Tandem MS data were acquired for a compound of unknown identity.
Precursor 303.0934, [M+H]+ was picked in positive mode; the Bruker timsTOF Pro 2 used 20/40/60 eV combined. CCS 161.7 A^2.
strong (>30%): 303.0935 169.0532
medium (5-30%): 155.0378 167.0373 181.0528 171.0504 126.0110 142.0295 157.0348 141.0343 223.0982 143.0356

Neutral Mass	302.0856
Precursor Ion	C13H20ClN2O2S+
Fragments	181.0528 C9H10ClN2+, 169.0532 C8H10ClN2+, 167.0373 C8H8ClN2+, 155.0378 C7H8ClN2+, 126.0110 C6H5ClN+
Formula	C13H19ClN2O2S
Rdbe	5
Groups	aniline nitrogen, pyridine, piperidine, aryl chloride
Smiles	Cc1ccnc(N2CCCC(CS(C)(=O)=O)C2)c1Cl
Name	3-chloro-2-[3-(methanesulfonylmethyl)piperidin-1-yl]-4-methylpyridine
